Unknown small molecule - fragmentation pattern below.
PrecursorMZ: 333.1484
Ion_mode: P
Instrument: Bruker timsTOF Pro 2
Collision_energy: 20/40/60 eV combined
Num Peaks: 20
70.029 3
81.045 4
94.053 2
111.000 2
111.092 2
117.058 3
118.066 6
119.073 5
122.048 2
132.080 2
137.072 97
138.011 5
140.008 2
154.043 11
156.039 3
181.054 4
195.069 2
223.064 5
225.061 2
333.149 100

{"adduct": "[M+H]+", "neutral_mass": "332.1404", "fragments": "223.064 C11H12ClN2O+, 181.054 C9H10ClN2+, 154.043 C8H9ClN+, 138.011 C7H5ClN+, 137.072 C7H9N2O+, 119.073 C8H9N+, 118.066 C8H8N+, 81.045 C4H5N2+", "formula": "C17H21ClN4O", "smiles": "CCc1cc(C(=O)N2CCN(c3ccccc3Cl)CC2)n(C)n1"}
